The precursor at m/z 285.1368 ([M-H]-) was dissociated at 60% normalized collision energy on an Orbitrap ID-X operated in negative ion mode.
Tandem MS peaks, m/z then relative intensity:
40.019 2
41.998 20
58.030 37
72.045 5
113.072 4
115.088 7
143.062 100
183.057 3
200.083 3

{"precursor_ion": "C15H17N4O2-", "formula": "C15H18N4O2", "rdbe": "9", "groups": "amide, benzene ring, imidazole", "smiles": "CC(=O)NCCN(C)C(=O)c1ccccc1-c1ncc[nH]1"}
